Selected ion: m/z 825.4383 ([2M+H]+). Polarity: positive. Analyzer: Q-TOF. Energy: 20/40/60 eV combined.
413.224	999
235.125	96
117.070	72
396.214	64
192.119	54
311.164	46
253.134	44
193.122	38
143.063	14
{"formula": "C24H29FN2O3", "fragments": "413.224 C24H30FN2O3+, 253.134 C16H17N2O+, 117.070 C9H9+", "rdbe": "11", "groups": "alcohol; urea; benzene ring; piperidine; aryl fluoride", "smiles": "O=C(NC1CCOC(c2ccccc2)C1)N1CCC(O)(Cc2ccc(F)cc2)CC1"}
